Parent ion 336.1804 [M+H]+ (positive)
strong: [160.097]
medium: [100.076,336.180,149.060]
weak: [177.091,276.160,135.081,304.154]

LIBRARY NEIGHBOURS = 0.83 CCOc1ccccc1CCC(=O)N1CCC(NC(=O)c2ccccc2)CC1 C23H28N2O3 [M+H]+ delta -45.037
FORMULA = C18H25NO5
FRAGMENTS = 276.160 C16H22NO3+, 177.091 C11H13O2+, 160.097 C7H14NO3+, 149.060 C9H9O2+, 100.076 C5H10NO+
SMILES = CCOc1ccccc1CCC(=O)N1CC(OC)CC1C(=O)OC
INSTRUMENT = Orbitrap ID-X
COLLISION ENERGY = NCE 20
